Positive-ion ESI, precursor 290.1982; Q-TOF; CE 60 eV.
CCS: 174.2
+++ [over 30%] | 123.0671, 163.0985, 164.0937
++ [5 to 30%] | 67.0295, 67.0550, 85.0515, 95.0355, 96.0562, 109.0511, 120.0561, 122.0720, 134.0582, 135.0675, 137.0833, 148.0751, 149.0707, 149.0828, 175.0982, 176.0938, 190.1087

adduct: [M+H]+
neutral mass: 289.1903
precursor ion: C15H24N5O+
fragments: 176.0938 C8H10N5+; 175.0982 C9H11N4+; 164.0937 C7H10N5+; 149.0828 C7H9N4+; 67.0550 C5H7+
formula: C15H23N5O
rdbe: 7
smiles: CCc1cc(NC2CC(C)(C)OC2(C)C)n2ncnc2n1
name: 5-ethyl-N-(2,2,5,5-tetramethyloxolan-3-yl)-[1,2,4]triazolo[1,5-a]pyrimidin-7-amine
